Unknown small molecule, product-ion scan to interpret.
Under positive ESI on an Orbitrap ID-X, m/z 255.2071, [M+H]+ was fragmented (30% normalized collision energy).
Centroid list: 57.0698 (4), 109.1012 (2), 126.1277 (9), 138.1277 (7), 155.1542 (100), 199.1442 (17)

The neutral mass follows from [M+H]+ as 255.2071 - 1.0073 = 254.1998 Da.
Only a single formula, C14H26N2O2, lies within 5 ppm of the measured mass (+1.6 ppm, RDBE 3).
Here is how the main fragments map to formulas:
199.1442 C10H19N2O2+, loss of butene (C4H8)
155.1542 C9H19N2+, loss of C5H8O2 (Boc group as isobutene + CO2)
138.1277 C9H16N+, loss of C5H11NO2
126.1277 C8H16N+, loss of C6H11NO2
57.0698 C4H9+, loss of C10H18N2O2; butyl cation
Proposed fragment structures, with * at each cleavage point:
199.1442 *OC(=O)N1CCCC2(CCNCC2)C1
155.1542 *N1CCCC2(CCNCC2)C1
138.1277 *CCCC1(C*)CCNCC1
57.0698 *C(C)(C)C
Note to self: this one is CC(C)(C)OC(=O)N1CCCC2(CCNCC2)C1, C14H26N2O2.
